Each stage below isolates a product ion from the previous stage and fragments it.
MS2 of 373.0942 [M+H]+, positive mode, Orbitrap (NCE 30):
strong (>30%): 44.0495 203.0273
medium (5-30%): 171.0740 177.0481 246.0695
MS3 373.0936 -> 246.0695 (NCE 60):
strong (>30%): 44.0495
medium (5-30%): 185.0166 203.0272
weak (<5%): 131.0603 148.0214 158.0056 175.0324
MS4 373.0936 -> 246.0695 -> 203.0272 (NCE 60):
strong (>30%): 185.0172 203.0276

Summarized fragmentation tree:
C15H16F3N4O2S+ -(C3H4F3NO)-> C12H12N3OS+ -(C2H5N)-> C10H7N2OS+
What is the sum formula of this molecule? C15H15F3N4O2S. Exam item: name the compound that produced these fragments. 2-{[(3-phenyl-1,2-thiazol-4-yl)carbamoyl]amino}-N-(2,2,2-trifluoroethyl)propanamide. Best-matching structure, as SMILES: CC(NC(=O)Nc1csnc1-c1ccccc1)C(=O)NCC(F)(F)F.
